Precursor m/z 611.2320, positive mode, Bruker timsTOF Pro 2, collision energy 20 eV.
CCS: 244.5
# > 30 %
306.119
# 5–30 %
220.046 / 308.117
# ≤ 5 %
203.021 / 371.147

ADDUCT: [2M+H]+
FORMULA: C13H23NO3S2
FRAGMENTS: 306.119 C13H24NO3S2+; 220.046 C8H14NO2S2+
RDBE: 3
SMILES: CC(C)C(CO)NS(=O)(=O)c1ccc(C(C)(C)C)s1
